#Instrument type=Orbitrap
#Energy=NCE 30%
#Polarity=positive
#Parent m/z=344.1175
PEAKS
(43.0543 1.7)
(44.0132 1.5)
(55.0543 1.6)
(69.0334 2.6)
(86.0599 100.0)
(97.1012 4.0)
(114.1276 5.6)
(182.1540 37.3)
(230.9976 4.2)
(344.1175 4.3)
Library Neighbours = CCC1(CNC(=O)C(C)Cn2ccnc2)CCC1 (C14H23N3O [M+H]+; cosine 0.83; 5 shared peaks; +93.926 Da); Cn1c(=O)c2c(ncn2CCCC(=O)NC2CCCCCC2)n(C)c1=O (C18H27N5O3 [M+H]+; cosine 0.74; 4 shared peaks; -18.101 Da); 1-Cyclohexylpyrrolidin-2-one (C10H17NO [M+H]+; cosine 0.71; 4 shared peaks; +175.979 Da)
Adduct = [M+H]+
Candidate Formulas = C17H23Cl2NO2 (-1.1 ppm), C13H21ClF3N3S (+1.6 ppm), C11H18ClN9S (+2.3 ppm), C10H19ClF5N3O2 (+4.7 ppm); 33 CHNOPSFCl formulas within 5 ppm
Formula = C17H23Cl2NO2
Fragments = 230.9976 C10H9Cl2O2+; 182.1540 C11H20NO+; 114.1276 C7H16N+; 97.1012 C7H13+; 86.0599 C4H8NO+
Name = N-cycloheptyl-4-(2,4-dichlorophenoxy)butanamide
Smiles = O=C(CCCOc1ccc(Cl)cc1Cl)NC1CCCCCC1
